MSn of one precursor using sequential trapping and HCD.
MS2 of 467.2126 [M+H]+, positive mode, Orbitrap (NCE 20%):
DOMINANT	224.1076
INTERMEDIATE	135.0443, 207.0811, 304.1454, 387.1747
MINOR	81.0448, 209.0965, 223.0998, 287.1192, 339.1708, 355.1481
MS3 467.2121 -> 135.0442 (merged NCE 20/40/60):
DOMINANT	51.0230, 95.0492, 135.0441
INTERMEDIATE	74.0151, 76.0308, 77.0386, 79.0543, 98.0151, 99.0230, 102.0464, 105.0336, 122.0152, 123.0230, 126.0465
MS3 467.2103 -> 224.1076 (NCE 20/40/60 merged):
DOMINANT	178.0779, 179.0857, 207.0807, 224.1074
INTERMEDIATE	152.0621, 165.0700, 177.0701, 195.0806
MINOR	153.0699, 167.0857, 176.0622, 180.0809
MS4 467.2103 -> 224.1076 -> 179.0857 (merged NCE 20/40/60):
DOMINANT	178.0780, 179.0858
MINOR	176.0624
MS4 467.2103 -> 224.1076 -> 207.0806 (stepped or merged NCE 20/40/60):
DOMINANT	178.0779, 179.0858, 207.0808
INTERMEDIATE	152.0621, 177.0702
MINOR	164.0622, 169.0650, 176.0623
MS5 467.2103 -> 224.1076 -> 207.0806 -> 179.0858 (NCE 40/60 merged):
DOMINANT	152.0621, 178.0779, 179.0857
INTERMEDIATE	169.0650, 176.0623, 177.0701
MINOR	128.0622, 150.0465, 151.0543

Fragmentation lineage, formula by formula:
C25H31N4O3S+ -(C10H17N3O2S)-> C15H14NO+ -(CH3NO)-> C14H11+
C25H31N4O3S+ -(C10H17N3O2S)-> C15H14NO+ -(H3N)-> C15H11O+ -(CO)-> C14H11+
Candidate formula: C25H30N4O3S
Compound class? Organic acids and derivatives > Carboxylic acids and derivatives > Amino acids, peptides, and analogues
Tentative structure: COC(=O)C(CCSC)NC(=O)c1ccc(CNCc2cnc[nH]2)cc1-c1ccccc1C
